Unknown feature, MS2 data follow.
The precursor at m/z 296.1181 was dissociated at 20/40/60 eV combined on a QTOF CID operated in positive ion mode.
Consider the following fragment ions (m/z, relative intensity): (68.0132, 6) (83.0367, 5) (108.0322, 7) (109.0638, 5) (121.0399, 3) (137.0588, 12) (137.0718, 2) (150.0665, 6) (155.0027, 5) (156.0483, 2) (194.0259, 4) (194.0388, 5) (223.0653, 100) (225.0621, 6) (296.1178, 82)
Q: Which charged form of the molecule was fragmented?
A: [M+H]+
Q: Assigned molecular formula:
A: C12H17N5O2S
Q: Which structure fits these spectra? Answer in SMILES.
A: CCCc1cc(=O)n2nc(NCC(=O)NCC)sc2n1
